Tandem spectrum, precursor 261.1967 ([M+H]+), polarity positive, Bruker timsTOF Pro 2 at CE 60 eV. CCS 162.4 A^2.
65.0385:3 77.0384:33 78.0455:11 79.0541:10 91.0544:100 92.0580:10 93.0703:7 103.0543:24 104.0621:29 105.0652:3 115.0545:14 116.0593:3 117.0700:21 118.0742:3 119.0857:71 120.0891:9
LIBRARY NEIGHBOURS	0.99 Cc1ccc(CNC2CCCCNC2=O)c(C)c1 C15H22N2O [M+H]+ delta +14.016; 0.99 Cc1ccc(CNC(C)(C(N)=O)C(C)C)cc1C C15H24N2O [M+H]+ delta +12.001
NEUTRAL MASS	260.1889
FORMULA	C16H24N2O
FRAGMENTS	119.0857 C9H11+; 117.0700 C9H9+; 115.0545 C9H7+; 104.0621 C8H8+; 103.0543 C8H7+; 91.0544 C7H7+; 79.0541 C6H7+; 77.0384 C6H5+
DIAGNOSTIC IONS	91.0544 = benzyl/tropylium; 77.0384 = phenyl
SMILES	Cc1cccc(C)c1CNC1CCCC(C(N)=O)C1
